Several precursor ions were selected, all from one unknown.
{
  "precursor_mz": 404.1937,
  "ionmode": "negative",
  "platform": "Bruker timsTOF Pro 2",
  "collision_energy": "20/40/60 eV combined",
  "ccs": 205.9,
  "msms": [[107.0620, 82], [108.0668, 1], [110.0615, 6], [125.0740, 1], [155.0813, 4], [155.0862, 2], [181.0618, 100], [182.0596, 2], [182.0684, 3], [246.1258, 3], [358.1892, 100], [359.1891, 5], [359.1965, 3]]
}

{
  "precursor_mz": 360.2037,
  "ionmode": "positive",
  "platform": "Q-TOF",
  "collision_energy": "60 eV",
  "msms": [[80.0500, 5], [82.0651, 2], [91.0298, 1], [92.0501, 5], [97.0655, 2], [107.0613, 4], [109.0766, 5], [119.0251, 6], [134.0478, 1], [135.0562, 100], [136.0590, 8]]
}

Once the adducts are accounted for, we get 359.1955 from 404.1937 as [M+HCOO]-, 359.1964 from 360.2037 as [M+H]+.
FORMULA: C18H25N5O3
FRAGMENTS: from the [M+H]+ precursor, 135.0562 C7H7N2O+, 119.0251 C6H3N2O+, 109.0766 C6H9N2+, 92.0501 C6H6N+, 80.0500 C5H6N+
SMILES: C(NC(=O)Nc1ccc(C)nc1)(c1nc(C(C)C)no1)C1CCOCC1
NAME: 3-(6-methylpyridin-3-yl)-1-[(oxan-4-yl)[3-(propan-2-yl)-1,2,4-oxadiazol-5-yl]methyl]urea
